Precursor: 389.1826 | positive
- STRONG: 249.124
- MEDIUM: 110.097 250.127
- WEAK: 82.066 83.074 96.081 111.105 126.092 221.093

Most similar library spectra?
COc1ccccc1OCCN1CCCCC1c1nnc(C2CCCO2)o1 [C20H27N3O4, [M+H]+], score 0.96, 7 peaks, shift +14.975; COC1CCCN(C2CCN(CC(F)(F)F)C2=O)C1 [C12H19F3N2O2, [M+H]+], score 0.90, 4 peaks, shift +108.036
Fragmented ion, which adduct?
[M+H]+
Best-fit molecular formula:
C19H24N4O5
Annotated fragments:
249.124 C13H17N2O3+; 111.105 C7H13N+; 110.097 C7H12N+
Top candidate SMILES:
O=[N+]([O-])c1ccccc1OCCN1CCCCC1c1nnc(C2CCCO2)o1
Instrument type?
Bruker timsTOF Pro 2
Energy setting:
40 eV
Collision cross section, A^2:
185.5
